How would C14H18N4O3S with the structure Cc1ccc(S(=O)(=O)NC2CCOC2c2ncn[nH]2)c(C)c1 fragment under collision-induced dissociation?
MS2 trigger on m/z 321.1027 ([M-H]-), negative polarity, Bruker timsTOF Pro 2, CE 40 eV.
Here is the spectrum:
mass/charge|rel. int. [%]|ion
63.9622|11|O2S-
68.0255|57|C2H2N3-
81.0328|21|
96.0205|93|C3H2N3O-
98.0357|75|C3H4N3O-
105.0697|30|C8H9-
123.0316|9|C4H3N4O-
153.0781|67|C6H9N4O-
169.0331|100|C8H9O2S-
184.0441|92|C8H10NO2S-
208.0430|32|C10H10NO2S-
321.1058|18|C14H17N4O3S-
